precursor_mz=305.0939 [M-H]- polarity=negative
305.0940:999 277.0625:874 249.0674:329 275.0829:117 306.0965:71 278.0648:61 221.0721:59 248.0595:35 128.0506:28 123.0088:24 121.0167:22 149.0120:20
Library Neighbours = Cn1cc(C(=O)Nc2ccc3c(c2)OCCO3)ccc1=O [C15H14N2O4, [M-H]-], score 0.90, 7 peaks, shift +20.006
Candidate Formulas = C18H14N2O3 (+2.4 ppm), C8H15FN8O2S (-3.6 ppm), C6H14F4N8S (+4.4 ppm), C13H20FO5P (-6.7 ppm); 51 CHNOPSFCl formulas within 10 ppm
Formula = C18H14N2O3
Fragments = 277.0625 C16H9N2O3-; 275.0829 C17H11N2O2-; 249.0674 C15H9N2O2-; 248.0595 C15H8N2O2-
Neutral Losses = C2H4 (ethylene) to 277.0625; CH2O (formaldehyde) to 275.0829
Groups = amide; benzene ring; pyridine
Name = N-(2,3-dihydro-1,4-benzodioxin-6-yl)quinoline-6-carboxamide
Smiles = O=C(Nc1ccc2c(c1)OCCO2)c1ccc2ncccc2c1
Instrument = Bruker timsTOF Pro 2
Collision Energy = stepped 20/40/60 eV
Ccs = 176.9
